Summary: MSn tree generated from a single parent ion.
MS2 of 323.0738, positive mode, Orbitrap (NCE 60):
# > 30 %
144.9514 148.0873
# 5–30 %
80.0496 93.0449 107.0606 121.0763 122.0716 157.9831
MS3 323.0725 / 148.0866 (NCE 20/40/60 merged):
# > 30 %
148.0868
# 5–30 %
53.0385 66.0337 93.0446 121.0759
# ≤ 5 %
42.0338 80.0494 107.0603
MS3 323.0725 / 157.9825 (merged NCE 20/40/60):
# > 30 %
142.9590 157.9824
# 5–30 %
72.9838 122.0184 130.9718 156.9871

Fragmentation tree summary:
C14H16ClN4OS+, minus C6H6ClNOS gives C8H10N3+
C14H16ClN4OS+, minus C8H11N3O gives C6H5ClNS+
What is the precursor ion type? [M+H]+
What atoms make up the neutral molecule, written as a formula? C14H15ClN4OS
Molecular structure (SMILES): C1C(N(C)C(=O)c2ccc(Cl)s2)CN1c1ccc(C)nn1
Identity: 5-chloro-N-methyl-N-[1-(6-methylpyridazin-3-yl)azetidin-3-yl]thiophene-2-carboxamide
